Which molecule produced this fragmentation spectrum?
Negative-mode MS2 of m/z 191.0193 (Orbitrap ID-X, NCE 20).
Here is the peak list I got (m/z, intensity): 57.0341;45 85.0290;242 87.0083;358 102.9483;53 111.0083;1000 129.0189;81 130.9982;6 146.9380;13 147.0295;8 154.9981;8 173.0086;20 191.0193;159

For [M-H]- the neutral molecule weighs 191.0193 + 1.0073 = 192.0266.
For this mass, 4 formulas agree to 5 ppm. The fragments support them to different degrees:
C7H7ClF2N2 0.0 ppm, 0%
C6H8O7 -2.2 ppm, 96%
C7H9FO3S +4.9 ppm, 90%
The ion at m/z 147.0295 discriminates the candidates: C6H8O7 gives C5H7O5-, while C7H9FO3S offers no subformula.
C6H8O7 explains the most fragment signal, so it is taken as the formula (-2.2 ppm, 3 rings plus double bonds).
My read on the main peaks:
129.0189 C5H5O4-, loss of CH2O3
111.0083 C5H3O3-, loss of CH4O4
87.0083 C3H3O3-, loss of C3H4O4
85.0290 C4H5O2-, loss of C2H2O5
57.0341 C3H5O-, loss of C3H2O6
Can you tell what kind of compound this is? Organic acids and derivatives > Carboxylic acids and derivatives > Tricarboxylic acids and derivatives
Solution: citric acid (C6H8O7), SMILES O=C(O)CC(O)(CC(=O)O)C(=O)O.
